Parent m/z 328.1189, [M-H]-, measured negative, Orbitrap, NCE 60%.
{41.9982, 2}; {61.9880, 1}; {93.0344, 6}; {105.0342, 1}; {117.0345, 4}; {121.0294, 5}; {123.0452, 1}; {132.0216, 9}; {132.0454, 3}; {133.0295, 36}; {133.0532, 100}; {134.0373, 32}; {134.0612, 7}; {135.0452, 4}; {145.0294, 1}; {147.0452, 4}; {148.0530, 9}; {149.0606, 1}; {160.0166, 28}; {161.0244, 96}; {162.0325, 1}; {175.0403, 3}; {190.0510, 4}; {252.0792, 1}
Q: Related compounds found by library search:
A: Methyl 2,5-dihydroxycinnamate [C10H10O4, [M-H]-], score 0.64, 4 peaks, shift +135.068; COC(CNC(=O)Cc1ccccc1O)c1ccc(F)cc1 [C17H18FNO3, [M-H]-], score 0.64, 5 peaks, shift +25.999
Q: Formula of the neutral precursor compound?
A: C18H19NO5
Q: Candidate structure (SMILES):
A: COc1cc(C=CC(=O)NCC(O)c2ccc(O)cc2)ccc1O
Q: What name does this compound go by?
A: N-trans-Feruloyloctopamine
Q: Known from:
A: Solanum melongena, Caroxylon tetrandrum, Solanum tuberosum, Antidesma pentandrum and 1 more
